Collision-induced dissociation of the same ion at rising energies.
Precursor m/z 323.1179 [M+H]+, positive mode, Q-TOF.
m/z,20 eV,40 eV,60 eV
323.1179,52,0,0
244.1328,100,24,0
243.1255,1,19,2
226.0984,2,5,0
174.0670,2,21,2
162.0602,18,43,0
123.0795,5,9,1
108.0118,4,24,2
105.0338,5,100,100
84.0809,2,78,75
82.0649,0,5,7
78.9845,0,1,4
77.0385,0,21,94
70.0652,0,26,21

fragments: 244.1328 C13H16N4O+; 243.1255 C13H15N4O+; 174.0670 C9H8N3O+; 162.0602 C6H12NO2S+; 108.0118 C2H6NO2S+; 84.0809 C5H10N+; 77.0385 C6H5+; 70.0652 C4H8N+
formula: C14H18N4O3S
smiles: CS(=O)(=O)N1CCCC1CNc1noc(-c2ccccc2)n1
